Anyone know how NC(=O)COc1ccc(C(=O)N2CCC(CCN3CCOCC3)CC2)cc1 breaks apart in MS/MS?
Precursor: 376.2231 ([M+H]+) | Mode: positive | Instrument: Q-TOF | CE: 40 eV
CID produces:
Intense (30-100%) | 121.029 [C7H5O2+], 178.051 [C9H8NO3+]
Moderate (5-30%) | 120.045 [C7H6NO+]
